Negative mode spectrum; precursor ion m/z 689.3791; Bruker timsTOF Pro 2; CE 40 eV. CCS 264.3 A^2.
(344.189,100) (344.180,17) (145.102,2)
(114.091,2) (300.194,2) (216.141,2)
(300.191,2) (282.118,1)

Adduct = [2M-H]-
Formula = C20H27NO4
Precursor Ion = C40H53N2O8-
Rdbe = 8
Smiles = O=C(O)c1ccccc1CC1CCN(C(=O)CC2CCCCO2)CC1
